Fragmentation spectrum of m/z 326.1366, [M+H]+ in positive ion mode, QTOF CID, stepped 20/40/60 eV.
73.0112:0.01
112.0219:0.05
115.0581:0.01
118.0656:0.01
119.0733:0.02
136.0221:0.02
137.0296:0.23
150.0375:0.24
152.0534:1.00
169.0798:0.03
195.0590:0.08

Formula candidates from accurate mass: C15H23N3OS2 (+3.3 ppm), C7H19F4N7OS (-4.5 ppm), C14H19N3O6 (+6.0 ppm), C11H21ClFN5O3 (-7.3 ppm), C16H24NO2PS (+8.6 ppm); 48 CHNOPSFCl formulas within 10 ppm. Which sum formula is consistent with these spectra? C15H23N3OS2. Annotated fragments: 195.0590 C9H11N2OS+; 152.0534 C8H10NS+; 150.0375 C8H8NS+; 137.0296 C7H7NS+; 112.0219 C5H6NS+. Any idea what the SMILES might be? CSC1(CNC(=O)NC(c2ncc(C)s2)C2CC2)CCC1. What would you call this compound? 1-[cyclopropyl(5-methyl-1,3-thiazol-2-yl)methyl]-3-{[1-(methylsulfanyl)cyclobutyl]methyl}urea.
